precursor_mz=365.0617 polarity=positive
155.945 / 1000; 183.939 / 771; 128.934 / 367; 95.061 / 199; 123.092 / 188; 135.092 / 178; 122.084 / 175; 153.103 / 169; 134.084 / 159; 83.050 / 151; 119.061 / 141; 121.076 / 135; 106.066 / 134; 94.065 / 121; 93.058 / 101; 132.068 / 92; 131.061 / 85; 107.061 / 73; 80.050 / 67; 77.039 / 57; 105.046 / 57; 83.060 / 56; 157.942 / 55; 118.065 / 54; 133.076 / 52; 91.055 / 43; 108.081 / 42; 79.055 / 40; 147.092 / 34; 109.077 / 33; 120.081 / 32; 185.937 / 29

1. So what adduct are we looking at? [M+H]+
2. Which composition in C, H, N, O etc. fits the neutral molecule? C15H17BrN4O2
3. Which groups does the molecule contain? amide; pyridine; pyrazole; aryl bromide
4. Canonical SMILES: Cn1nccc1C1OCCC1CNC(=O)c1ccncc1Br
5. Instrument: Bruker timsTOF Pro 2
6. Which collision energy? 60 eV
7. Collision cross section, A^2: 174.1
